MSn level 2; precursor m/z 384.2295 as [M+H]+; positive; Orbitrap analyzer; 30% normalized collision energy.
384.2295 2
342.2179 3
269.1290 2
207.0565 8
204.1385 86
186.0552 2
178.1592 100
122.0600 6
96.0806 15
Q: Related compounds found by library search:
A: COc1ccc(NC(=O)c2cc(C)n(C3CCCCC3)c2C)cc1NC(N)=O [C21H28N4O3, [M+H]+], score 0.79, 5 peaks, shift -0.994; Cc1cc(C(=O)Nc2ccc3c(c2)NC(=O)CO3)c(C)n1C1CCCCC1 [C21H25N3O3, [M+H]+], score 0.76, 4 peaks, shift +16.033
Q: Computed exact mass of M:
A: 383.2209
Q: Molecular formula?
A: C22H29N3O3
Q: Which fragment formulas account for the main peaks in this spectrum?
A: 204.1385 C13H18NO+, 178.1592 C12H20N+, 96.0806 C6H10N+
Q: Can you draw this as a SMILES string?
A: COc1cc(NC(=O)c2cc(C)n(C3CCCCC3)c2C)ccc1NC(C)=O
